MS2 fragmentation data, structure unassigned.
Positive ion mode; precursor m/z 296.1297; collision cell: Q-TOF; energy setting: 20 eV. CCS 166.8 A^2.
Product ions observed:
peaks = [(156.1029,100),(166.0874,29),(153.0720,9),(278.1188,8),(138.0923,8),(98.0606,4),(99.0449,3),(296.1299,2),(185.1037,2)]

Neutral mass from [M+H]+: 296.1297 - 1.0073 = 295.1224 Da.
Elemental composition C15H18FNO4 (+1.5 ppm, RDBE 7), picked from 28 formulas within 10 ppm.
Fragments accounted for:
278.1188 C15H17FNO3+, loss of water (H2O)
156.1029 C8H14NO2+, loss of C7H5FO2
153.0720 C9H10FO+, loss of C6H9NO3
99.0449 C5H7O2+, loss of C10H12FNO2
98.0606 C5H8NO+, loss of C10H11FO3
Which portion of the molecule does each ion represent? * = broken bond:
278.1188 *C(=O)C1CC(NC(=O)C(C)(C)Oc2ccc(F)cc2)C1
156.1029 *OC(C)(C)C(=O)NC1CC(*)C1
153.0720 *C(C)(C)Oc1ccc(F)cc1
99.0449 *C1CC(C(=O)O)C1
Assigned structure CC(C)(Oc1ccc(F)cc1)C(=O)NC1CC(C(=O)O)C1; molecular formula C15H18FNO4.
